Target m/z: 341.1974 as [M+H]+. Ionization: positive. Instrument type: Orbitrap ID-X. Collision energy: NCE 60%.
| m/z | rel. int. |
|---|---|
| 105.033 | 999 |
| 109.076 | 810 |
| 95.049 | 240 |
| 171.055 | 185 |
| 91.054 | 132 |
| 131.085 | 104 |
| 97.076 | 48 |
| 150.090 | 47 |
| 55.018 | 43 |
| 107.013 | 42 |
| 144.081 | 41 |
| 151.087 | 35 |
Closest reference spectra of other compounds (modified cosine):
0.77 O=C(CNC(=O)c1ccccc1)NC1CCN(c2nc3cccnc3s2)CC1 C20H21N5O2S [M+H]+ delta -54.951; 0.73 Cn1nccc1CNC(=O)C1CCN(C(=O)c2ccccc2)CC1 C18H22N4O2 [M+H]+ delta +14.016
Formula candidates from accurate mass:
C19H24N4O2 (+0.6 ppm), C19H32OS2 (+2.0 ppm), C18H29ClN2O2 (-4.8 ppm); 19 CHNOPSFCl formulas within 5 ppm
Formula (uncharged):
C19H24N4O2
Which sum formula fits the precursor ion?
C19H25N4O2+
Which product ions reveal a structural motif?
105.033 = benzoyl
Detected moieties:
amide; benzene ring; piperazine; pyrazole
Annotated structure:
Cc1c(CCC(=O)N2CCN(C(=O)c3ccccc3)CC2)cnn1C
